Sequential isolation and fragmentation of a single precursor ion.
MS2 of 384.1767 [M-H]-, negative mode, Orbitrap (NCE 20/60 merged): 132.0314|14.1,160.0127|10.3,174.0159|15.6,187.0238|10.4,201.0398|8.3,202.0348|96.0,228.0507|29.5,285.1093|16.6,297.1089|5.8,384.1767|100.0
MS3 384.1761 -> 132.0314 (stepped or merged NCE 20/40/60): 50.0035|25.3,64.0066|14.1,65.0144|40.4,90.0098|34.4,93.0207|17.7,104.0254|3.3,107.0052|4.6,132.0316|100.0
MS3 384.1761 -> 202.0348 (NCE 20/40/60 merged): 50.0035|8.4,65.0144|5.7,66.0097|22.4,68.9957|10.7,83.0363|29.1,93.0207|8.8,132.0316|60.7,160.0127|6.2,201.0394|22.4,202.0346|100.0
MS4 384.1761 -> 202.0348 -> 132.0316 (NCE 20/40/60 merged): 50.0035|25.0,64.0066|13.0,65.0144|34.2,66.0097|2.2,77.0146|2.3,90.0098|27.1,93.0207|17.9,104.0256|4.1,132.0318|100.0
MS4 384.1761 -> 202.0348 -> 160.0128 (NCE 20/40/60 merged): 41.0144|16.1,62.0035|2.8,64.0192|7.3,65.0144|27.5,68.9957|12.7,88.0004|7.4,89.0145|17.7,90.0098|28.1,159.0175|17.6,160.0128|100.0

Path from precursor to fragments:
C16H21F3N7O- -(C11H19F3N2O)-> C5H2N5-
C16H21F3N7O- -(C10H18N2O)-> C6H3F3N5- -(CHF3)-> C5H2N5-
C16H21F3N7O- -(C10H18N2O)-> C6H3F3N5- -(CH2N2)-> C5HF3N3-
Candidate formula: C16H22F3N7O. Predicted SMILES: n1cnn2c(NC3CCN(CC(=O)NCCC)CC3)cc(C(F)(F)F)nc12.
